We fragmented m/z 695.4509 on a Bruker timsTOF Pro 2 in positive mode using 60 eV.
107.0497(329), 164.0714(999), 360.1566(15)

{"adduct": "[2M+H]+", "formula": "C19H29N3O3", "precursor_ion": "C38H59N6O6+", "groups": "amide; secondary amine; benzene ring; piperidine", "smiles": "CC(C)C(=O)N1CCC(NCc2ccc(OCC(N)=O)cc2)C(C)C1"}
